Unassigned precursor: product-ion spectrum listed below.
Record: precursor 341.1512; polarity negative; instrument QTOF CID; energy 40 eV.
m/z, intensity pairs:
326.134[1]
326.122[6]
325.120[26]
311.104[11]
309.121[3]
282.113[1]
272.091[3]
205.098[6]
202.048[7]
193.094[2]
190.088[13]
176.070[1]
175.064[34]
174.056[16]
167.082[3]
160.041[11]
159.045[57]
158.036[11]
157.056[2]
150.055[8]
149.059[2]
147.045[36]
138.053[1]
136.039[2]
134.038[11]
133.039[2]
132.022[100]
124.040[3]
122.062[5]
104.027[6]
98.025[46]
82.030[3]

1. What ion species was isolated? [M-H]-
2. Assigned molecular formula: C19H22N2O4
3. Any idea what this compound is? 1-cyclopropyl-N-[1-(7-methoxy-1-benzofuran-2-yl)ethyl]-5-oxopyrrolidine-3-carboxamide
4. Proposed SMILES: c12cccc(OC)c1oc(C(C)NC(=O)C1CC(=O)N(C3CC3)C1)c2
